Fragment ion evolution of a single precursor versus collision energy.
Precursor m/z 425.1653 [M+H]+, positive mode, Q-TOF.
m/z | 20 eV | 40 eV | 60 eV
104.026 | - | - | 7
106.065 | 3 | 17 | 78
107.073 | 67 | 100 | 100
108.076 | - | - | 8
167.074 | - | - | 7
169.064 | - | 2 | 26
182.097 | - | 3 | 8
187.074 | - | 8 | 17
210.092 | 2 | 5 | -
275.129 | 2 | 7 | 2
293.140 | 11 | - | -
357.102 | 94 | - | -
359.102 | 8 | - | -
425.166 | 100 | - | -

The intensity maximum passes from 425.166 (C22H25N4O3S+) at low energy to 107.073 (C7H9N+) at high energy.
{"formula": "C22H24N4O3S", "smiles": "CN(c1ccccc1)S(=O)(=O)c1cccc(C(=O)Nc2ccnn2C2CCCC2)c1"}
